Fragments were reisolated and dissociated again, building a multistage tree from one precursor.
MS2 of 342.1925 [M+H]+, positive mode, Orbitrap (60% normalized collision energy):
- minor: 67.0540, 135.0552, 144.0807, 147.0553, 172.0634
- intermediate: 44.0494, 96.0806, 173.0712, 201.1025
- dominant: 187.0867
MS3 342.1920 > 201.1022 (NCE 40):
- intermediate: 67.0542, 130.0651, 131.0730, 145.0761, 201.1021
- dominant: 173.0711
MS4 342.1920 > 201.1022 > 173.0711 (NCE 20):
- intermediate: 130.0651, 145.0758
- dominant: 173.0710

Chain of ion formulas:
C18H24N5O2+ -(C6H11N3O)-> C12H13N2O+ -(C2H4)-> C10H9N2O+
FORMULA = C18H23N5O2
SMILES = o1nc(C(C)C)nc1CN1CCC(n2c(=O)[nH]c3ccccc32)CC1
